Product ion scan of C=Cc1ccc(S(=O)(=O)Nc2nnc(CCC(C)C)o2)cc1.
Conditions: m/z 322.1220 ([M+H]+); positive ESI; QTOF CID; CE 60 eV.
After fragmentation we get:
abundant, > 30 %: 77.039 [C6H5+],103.055 [C8H7+]
less abundant, 5–30 %: 102.047 [C8H6+]
Collision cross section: 180.5
